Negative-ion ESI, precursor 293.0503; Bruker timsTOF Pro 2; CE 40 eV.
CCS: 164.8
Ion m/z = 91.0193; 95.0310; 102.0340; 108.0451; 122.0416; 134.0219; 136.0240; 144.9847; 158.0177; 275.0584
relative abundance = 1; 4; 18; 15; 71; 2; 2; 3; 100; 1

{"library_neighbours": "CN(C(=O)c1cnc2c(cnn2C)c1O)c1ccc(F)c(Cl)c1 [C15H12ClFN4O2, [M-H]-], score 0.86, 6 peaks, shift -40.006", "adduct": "[M-H]-", "formula": "C14H12ClFN2O2", "fragments": "158.0177 C7H6ClFN-; 122.0416 C7H5FN-; 102.0340 C7H4N-", "smiles": "Cc1ccc(C(=O)N(C)c2ccc(F)c(Cl)c2)c(=O)[nH]1"}
